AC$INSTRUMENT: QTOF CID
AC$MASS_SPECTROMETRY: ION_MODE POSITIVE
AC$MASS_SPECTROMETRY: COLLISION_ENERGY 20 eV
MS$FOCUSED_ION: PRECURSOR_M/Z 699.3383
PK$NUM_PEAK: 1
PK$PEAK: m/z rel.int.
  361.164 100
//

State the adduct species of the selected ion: [2M+Na]+
Based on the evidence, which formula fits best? C19H22N4O2
What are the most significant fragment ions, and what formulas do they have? 361.164 C19H22N4NaO2+
What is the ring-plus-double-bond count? 11
